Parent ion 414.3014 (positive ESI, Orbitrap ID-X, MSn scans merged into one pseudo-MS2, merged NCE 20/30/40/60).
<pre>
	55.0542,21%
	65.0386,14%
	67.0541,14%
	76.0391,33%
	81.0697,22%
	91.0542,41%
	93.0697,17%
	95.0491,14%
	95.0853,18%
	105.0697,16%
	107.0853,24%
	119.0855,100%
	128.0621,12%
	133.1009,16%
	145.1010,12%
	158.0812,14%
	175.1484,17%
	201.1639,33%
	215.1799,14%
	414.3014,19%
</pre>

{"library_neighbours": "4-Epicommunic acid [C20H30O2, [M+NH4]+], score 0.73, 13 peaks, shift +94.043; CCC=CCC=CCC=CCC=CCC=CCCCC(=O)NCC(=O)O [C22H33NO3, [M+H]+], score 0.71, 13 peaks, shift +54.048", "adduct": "[M+H-2H2O]+", "formula": "C26H43NO5", "fragments": "201.1639 C15H21+, 119.0855 C9H11+, 107.0853 C8H11+, 95.0853 C7H11+, 91.0542 C7H7+, 81.0697 C6H9+, 76.0391 C2H6NO2+, 55.0542 C4H7+", "class": "Lipids and lipid-like molecules > Steroids and steroid derivatives > Bile acids, alcohols and derivatives", "np_class": "Terpenoids; Steroids", "groups": "carboxylic acid; amide; alcohol; steroid-type tetracycle", "smiles": "CC(CCC(=O)NCC(=O)O)C1CCC2C3C(O)CC4CC(O)CCC4(C)C3CCC12C", "main_family": "Hominidae"}
